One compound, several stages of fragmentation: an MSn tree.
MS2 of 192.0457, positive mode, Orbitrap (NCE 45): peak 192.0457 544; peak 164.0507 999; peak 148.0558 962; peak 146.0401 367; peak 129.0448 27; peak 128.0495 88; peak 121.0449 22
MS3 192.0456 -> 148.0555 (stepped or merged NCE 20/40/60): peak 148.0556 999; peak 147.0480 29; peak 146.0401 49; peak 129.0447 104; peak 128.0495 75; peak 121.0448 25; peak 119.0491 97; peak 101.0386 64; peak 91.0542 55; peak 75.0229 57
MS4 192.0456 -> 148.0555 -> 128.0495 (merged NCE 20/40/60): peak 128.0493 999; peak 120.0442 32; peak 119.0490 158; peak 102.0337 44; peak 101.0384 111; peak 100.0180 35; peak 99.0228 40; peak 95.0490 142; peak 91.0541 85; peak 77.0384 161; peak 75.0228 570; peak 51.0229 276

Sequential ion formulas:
C10H7FNO2+ -(CO2)-> C9H7FN+ -(FH)-> C9H6N+
adduct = [M+H]+
formula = C10H6FNO2
smiles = O=C(O)c1cnc2ccc(F)cc2c1
